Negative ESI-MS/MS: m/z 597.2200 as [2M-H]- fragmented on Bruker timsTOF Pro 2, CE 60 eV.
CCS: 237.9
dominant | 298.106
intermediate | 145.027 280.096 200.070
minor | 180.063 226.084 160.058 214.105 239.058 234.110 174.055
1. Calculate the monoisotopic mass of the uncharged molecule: 299.1133
2. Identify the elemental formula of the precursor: C30H31F6N2O4-
3. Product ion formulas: 298.106 C15H15F3NO2-; 200.070 C10H9F3N-; 145.027 C7H4F3-
4. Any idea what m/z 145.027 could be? C7H4F3-
5. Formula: C15H16F3NO2
6. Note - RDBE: 7
7. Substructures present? carboxylic acid; tertiary amine; benzene ring; pyrrolidine; trifluoromethyl
8. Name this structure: 7-{[3-(trifluoromethyl)phenyl]methyl}-7-azabicyclo[2.2.1]heptane-2-carboxylic acid
9. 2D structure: O=C(O)C1CC2CCC1N2Cc1cccc(C(F)(F)F)c1
